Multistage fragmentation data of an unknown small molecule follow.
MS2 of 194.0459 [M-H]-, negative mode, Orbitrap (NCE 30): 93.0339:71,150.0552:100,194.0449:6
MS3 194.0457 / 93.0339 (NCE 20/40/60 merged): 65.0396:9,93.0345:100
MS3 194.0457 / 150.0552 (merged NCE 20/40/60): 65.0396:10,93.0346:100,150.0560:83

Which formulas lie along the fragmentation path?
C9H8NO4-, minus C3H3NO3 gives C6H5O-
C9H8NO4-, minus CO2 gives C8H8NO2-
What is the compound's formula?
C9H9NO4
Can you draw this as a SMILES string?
O=C(O)CNC(=O)c1ccccc1O
Exam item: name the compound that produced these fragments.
Salicyluric acid
